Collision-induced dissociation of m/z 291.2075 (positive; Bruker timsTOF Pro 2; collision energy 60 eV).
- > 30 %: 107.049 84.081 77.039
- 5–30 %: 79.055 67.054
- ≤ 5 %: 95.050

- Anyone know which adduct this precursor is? [M+H]+
- neutral_monoisotopic_mass: 290.1994
- Which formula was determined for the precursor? C17H27N2O2+
- Formula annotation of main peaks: 107.049 C7H7O+, 84.081 C5H10N+, 79.055 C6H7+, 77.039 C6H5+, 67.054 C5H7+
- State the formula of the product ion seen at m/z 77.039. C6H5+
- From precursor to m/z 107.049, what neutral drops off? C10H20N2O
- Marker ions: 107.049 = hydroxybenzyl; 77.039 = phenyl
- Give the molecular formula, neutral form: C17H26N2O2
- What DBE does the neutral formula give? 6
- Substructure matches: amide; phenol; secondary amine; benzene ring
- Compound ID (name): 1-{[(4-hydroxyphenyl)methyl]amino}-N-(2-methylpropyl)cyclopentane-1-carboxamide
- Top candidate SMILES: CC(C)CNC(=O)C1(NCc2ccc(O)cc2)CCCC1
